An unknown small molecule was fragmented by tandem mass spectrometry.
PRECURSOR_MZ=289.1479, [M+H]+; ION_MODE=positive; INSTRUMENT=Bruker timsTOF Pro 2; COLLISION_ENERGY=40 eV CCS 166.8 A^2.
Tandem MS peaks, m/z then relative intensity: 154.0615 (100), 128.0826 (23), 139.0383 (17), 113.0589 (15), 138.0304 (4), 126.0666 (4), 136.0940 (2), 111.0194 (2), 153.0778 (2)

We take [M+H]+, so the intact neutral weighs 289.1479 - 1.0073 = 288.1406 Da.
Elemental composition C12H18F2N4O2 (+2.9 ppm, RDBE 5), picked from 20 formulas within 10 ppm.
The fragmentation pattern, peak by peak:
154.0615 C6H8N3O2+, loss of C6H11F2N
139.0383 C5H5N3O2+, loss of C7H14F2N
138.0304 C5H4N3O2+, loss of C7H15F2N
128.0826 C5H10N3O+, loss of C7H9F2NO
126.0666 C5H8N3O+, loss of C7H11F2NO
What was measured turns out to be COc1cc(NC(=O)NCC2CCCC2(F)F)nn1C, i.e. C12H18F2N4O2.
Configuration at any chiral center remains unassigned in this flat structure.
